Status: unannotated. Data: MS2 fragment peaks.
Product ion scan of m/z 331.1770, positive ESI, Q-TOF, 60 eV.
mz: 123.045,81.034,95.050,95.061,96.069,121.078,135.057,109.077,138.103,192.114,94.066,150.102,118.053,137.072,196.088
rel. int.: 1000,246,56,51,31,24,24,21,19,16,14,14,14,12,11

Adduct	[M+H]+
Formula	C17H22N4O3
Smiles	Cc1cc(C(=O)NC2CCC(=O)N(C)C2c2ccnn2C)c(C)o1
